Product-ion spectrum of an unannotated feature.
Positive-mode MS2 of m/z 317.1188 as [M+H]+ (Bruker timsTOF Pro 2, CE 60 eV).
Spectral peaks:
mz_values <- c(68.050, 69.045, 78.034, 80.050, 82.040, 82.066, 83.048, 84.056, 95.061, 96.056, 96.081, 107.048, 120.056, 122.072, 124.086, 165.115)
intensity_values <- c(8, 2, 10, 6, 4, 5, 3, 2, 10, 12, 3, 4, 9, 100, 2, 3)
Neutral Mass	316.1106
Fragments	122.072 C6H8N3+, 120.056 C6H6N3+, 96.056 C4H6N3+, 95.061 C5H7N2+, 68.050 C4H6N+
Formula	C14H16N6OS
Rdbe	10
Groups	secondary amine, thiophene
Smiles	CC(NC1CCc2ncnn2C1)c1nc(-c2cccs2)no1
